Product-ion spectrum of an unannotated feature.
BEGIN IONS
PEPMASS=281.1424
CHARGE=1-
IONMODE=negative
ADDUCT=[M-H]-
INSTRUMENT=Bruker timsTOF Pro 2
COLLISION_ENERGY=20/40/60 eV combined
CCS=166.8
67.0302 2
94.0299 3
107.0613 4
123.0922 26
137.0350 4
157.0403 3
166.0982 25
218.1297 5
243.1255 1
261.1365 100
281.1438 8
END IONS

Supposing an [M-H]- ion, M works out to 281.1424 + 1.0073 = 282.1497 Da.
10 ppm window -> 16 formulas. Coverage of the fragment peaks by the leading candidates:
C13H19FN4O2 +1.7 ppm, 98%
C11H24FN2O3P -4.2 ppm, 78%
C8H20ClFN8 +4.7 ppm, 79%
A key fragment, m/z 218.1297, matches C12H16N3O- derived from C13H19FN4O2 and has no counterpart in C8H20ClFN8.
C13H19FN4O2 (+1.7 ppm, RDBE 6) gives the best fit to the product ions.
Interpreting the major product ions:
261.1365 C13H17N4O2-, loss of hydrogen fluoride (FH)
218.1297 C12H16N3O-, loss of CH2FNO
166.0982 C8H12N3O-, loss of C5H6FNO
137.0350 C6H5N2O2-, loss of C7H13FN2
123.0922 C7H11N2-, loss of C6H7FN2O2
107.0613 C6H7N2-, loss of C7H11FN2O2
Fragment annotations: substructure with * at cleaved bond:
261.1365 *C1CC(C(N)=O)N(C(=O)c2cnn(C(C)(C)C)c2)C1
218.1297 *C1CC(*)N(C(=O)c2cnn(C(C)(C)C)c2)C1
166.0982 *N(*)C(=O)c1cnn(C(C)(C)C)c1
137.0350 *C(=O)N1CC(*)CC1C(N)=O
It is (2S,4R)-1-(1-tert-butyl-1H-pyrazole-4-carbonyl)-4-fluoropyrrolidine-2-carboxamide, C13H19FN4O2; SMILES string c1c(C(=O)N2CC(F)CC2C(N)=O)cnn1C(C)(C)C.
